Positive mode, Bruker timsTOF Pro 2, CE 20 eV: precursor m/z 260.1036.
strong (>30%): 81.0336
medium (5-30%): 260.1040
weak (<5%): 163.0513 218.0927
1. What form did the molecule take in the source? [M+H]+
2. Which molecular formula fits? C13H13N3O3
3. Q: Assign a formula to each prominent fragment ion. 81.0336 C5H5O+
4. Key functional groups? furan
5. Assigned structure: Cc1cc(-c2nnc(NCc3ccco3)o2)c(C)o1
